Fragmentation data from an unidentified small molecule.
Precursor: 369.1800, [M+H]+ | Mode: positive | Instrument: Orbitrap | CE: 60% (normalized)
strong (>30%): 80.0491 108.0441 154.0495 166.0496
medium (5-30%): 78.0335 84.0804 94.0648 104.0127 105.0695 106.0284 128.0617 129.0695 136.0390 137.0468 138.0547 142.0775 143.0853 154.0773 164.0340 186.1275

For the [M+H]+ case the neutral comes to 369.1800 - 1.0073 = 368.1727 Da.
5 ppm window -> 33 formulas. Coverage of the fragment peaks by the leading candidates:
C15H25N6O3P +0.4 ppm, 100%
C14H21FN8O3 +1.8 ppm, 100%
C19H26F2N2OS -1.8 ppm, 93%
C21H24N2O4 -2.4 ppm, 100%
Tied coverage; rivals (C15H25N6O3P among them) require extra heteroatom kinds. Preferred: C21H24N2O4, -2.4 ppm, RDBE 11.
Working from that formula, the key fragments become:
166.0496 C8H8NO3+, loss of C13H17NO
164.0340 C8H6NO3+, loss of C13H19NO
143.0853 C11H11+, loss of C10H14N2O4
108.0441 C6H6NO+, loss of C15H19NO3
80.0491 C5H6N+, loss of C16H19NO4
Bond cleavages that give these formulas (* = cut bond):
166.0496 *C(=O)c1cncc(C(=O)OC)c1
164.0340 *C(=O)c1cncc(C(=O)OC)c1
Hence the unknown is COC(=O)c1cncc(C(=O)N2CCC(C(O)c3ccccc3C)CC2)c1, corresponding to C21H24N2O4.
